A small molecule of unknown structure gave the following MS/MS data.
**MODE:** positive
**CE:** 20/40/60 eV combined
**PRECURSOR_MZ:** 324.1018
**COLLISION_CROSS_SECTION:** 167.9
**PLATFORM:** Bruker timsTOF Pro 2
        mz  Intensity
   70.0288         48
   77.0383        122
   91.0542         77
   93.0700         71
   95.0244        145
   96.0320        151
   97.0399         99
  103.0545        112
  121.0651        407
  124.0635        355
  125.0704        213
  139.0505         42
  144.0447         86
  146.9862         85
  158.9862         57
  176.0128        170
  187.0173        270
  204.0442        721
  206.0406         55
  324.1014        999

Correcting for [M+H]+, the parent compound comes out at 324.1018 - 1.0073 = 323.0945 Da.
Of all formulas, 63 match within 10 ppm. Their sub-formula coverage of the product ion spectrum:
C14H17N3O4S +1.7 ppm, 100%
C11H18FN3O5S -1.8 ppm, 97%
C9H18ClN7O2S +4.3 ppm, 97%
C11H16ClF2N5O2 -4.8 ppm, 98%
Formula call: C14H17N3O4S | +1.7 ppm | RDBE 8
Annotated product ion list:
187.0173 C6H7N2O3S+, loss of C8H11NO
125.0704 C6H9N2O+, loss of C8H9NO3S
124.0635 C6H8N2O+, loss of C8H10NO3S
121.0651 C8H9O+, loss of C6H9N3O3S
103.0545 C8H7+, loss of C6H11N3O4S
97.0399 C4H5N2O+, loss of C10H13NO3S
96.0320 C4H4N2O+, loss of C10H14NO3S
95.0244 C4H3N2O+, loss of C10H15NO3S
77.0383 C6H5+, loss of C8H13N3O4S; phenyl
Rough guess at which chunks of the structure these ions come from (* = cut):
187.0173 *S(=O)(=O)c1cnn2c1OCCC2
125.0704 *c1cnn2c1OCCC2
124.0635 *c1cnn2c1OCCC2
121.0651 *C(C)c1cccc(O)c1
Compound: N-[(1R)-1-(3-hydroxyphenyl)ethyl]-5H,6H,7H-pyrazolo[3,2-b][1,3]oxazine-3-sulfonamide. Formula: C14H17N3O4S. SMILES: CC(NS(=O)(=O)c1cnn2c1OCCC2)c1cccc(O)c1.
